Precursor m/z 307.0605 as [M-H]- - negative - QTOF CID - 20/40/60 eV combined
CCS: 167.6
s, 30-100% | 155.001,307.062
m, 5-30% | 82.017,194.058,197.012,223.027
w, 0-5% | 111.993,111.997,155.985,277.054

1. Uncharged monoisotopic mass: 308.0676
2. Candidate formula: C13H13ClN4O3
3. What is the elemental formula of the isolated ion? C13H12ClN4O3-
4. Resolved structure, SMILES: O=C(NC1COCC1Oc1cn[nH]c1)c1cncc(Cl)c1
5. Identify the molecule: 5-chloro-N-[(3S,4S)-4-(1H-pyrazol-4-yloxy)oxolan-3-yl]pyridine-3-carboxamide
